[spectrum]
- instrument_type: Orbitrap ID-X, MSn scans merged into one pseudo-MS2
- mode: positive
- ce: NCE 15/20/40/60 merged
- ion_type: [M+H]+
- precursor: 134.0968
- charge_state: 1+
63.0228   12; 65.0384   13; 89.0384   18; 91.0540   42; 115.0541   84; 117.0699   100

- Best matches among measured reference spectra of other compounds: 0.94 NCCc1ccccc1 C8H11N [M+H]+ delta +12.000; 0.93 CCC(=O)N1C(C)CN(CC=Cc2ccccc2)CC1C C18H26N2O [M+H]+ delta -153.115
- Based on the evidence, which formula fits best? C9H11N
- What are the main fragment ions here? 117.0699 C9H9+, 91.0540 C7H7+, 89.0384 C7H5+
- Likely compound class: Amines
- Functional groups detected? primary amine, benzene ring
- SMILES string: NC1CC1c1ccccc1
